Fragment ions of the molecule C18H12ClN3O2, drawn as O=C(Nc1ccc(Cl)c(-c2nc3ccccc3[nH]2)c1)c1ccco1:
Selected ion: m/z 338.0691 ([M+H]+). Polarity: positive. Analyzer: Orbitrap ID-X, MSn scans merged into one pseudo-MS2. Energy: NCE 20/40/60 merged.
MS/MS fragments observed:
mz_values = np.array([270.0428,338.0688,227.0371,245.0477,192.0681,95.0126,92.0493,216.0449,65.0385,181.0760,164.0494,235.0740,210.0788,182.0838,207.0791,191.0603])
intensity_values = np.array([100,71,71,64,61,48,32,27,21,20,16,13,13,12,10,10])
label = ["C14H9ClN3O+","C18H13ClN3O2+","C13H8ClN2+","","C13H8N2+","C5H3O2+","C6H6N+","","","","","","","","C13H9N3+","C13H7N2+"]
